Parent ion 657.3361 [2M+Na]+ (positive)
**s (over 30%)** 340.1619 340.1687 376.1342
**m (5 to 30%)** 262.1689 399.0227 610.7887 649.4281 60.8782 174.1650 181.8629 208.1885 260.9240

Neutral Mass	317.1739
Formula	C17H23N3O3
Instrument	Bruker timsTOF Pro 2
Collision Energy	60 eV
Ccs	251.3
